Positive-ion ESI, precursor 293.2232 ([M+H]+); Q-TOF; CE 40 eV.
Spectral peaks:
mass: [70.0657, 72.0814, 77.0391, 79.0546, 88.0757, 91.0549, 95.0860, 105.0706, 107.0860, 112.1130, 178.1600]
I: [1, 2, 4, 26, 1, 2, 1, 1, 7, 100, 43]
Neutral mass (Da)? 292.2151. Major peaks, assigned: 178.1600 C12H20N+; 112.1130 C7H14N+; 107.0860 C8H11+; 79.0546 C6H7+; 77.0391 C6H5+. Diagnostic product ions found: 72.0814 = valine immonium. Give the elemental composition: C17H28N2O2. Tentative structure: CC(C)C(NCC1CC2C=CC1C2)C(=O)N1CCOCC1.
